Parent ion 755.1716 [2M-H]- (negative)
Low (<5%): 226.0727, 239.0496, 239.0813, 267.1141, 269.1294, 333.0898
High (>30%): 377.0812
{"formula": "C17H18N2O6S", "fragments": "377.0812 C17H17N2O6S-, 269.1294 C16H17N2O2-", "name": "5-({[3-(1,1-dioxo-1lambda6,2-thiazolidin-2-yl)phenyl]formamido}methyl)-2-methylfuran-3-carboxylic acid", "smiles": "Cc1oc(CNC(=O)c2cccc(N3CCCS3(=O)=O)c2)cc1C(=O)O", "instrument": "Bruker timsTOF Pro 2", "collision_energy": "40 eV", "ccs": "277.2"}
